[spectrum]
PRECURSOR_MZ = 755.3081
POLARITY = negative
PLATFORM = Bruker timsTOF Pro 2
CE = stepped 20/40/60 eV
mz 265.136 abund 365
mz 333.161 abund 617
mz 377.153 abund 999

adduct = [2M-H]-
formula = C22H22N2O4
fragments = 333.161 C21H21N2O2-, 265.136 C17H17N2O-
name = 1-({4-[2-oxo-2-(1,2,3,4-tetrahydroquinolin-1-yl)ethyl]phenyl}carbamoyl)cyclopropane-1-carboxylic acid
smiles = O=C(Cc1ccc(NC(=O)C2(C(=O)O)CC2)cc1)N1CCCc2ccccc21
